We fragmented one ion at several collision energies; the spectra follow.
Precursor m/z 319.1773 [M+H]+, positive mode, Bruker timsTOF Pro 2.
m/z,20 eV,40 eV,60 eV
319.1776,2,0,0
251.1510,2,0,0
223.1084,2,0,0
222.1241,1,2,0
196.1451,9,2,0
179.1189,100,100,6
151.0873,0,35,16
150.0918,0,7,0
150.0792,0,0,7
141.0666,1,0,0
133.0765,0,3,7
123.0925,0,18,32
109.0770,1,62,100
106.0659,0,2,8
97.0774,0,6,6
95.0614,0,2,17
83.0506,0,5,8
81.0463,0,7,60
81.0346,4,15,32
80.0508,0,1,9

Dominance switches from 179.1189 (C10H15N2O+) to 109.0770 (C6H9N2+) across the collision energy range.
fragments	179.1189 C10H15N2O+; 151.0873 C8H11N2O+; 123.0925 C7H11N2+; 109.0770 C6H9N2+; 95.0614 C5H7N2+; 81.0463 C4H5N2+; 81.0346 C5H5O+
formula	C16H22N4O3
smiles	CCn1cc(C2OCCCC2NC(=O)NCc2ccco2)cn1
